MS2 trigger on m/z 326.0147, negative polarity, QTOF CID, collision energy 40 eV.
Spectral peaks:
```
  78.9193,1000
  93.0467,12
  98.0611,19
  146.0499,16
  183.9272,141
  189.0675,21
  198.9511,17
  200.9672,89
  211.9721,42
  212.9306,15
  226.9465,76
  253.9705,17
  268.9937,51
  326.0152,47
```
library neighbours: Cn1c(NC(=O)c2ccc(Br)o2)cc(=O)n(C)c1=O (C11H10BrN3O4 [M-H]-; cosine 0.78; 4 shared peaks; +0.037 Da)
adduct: [M-H]-
neutral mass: 327.0219
formula: C12H14BrN3O3
precursor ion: C12H13BrN3O3-
diagnostic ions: 78.9193 = bromide
smiles: CNC(=O)C1(C(=O)Nc2cc(Br)c(=O)n(C)c2)CC1
